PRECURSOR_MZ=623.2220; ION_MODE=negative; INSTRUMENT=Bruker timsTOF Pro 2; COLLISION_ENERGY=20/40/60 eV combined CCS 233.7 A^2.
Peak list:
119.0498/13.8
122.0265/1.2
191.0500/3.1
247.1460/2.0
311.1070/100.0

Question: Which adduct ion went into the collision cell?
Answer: [2M-H]-
Question: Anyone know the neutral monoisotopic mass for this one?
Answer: 312.1144
Question: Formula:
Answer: C14H20N2O4S
Question: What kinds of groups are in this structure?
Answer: amide, phenol, sulfonamide, benzene ring
Question: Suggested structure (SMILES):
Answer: CC(c1cccc(O)c1)N(C)C(=O)CN1CCCS1(=O)=O
